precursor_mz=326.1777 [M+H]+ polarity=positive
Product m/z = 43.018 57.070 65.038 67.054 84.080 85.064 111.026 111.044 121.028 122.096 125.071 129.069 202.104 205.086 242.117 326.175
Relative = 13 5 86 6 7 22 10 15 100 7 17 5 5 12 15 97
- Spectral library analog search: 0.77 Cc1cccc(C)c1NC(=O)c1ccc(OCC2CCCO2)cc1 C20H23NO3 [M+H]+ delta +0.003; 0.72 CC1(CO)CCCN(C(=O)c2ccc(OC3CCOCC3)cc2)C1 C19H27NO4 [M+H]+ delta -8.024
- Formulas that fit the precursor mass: C15H29F2NS2 (-1.6 ppm), C17H27NO3S (-2.3 ppm), C10H27N7OS2 (-4.4 ppm), C17H24FNO4 (+4.6 ppm); 11 CHNOPSFCl formulas within 5 ppm
- Which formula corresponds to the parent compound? C17H27NO3S
- Top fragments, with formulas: 129.069 C10H9+, 57.070 C4H9+, 43.018 C2H3O+
- What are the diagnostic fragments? 57.070 = butyl cation
- What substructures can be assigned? sulfonamide, benzene ring, pyrrolidine
- Assigned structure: CCCCOc1ccc(S(=O)(=O)N2CCCC2)cc1C(C)C
- Proposed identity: butyl 2-isopropyl-4-(1-pyrrolidinylsulfonyl)phenyl ether
- Instrument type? Orbitrap ID-X, MSn scans merged into one pseudo-MS2
- Energy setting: merged NCE 20/40/45/60
